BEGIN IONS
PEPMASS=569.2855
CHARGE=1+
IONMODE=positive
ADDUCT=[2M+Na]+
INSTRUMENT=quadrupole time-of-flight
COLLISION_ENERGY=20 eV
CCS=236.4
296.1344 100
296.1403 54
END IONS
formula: C15H19N3O2
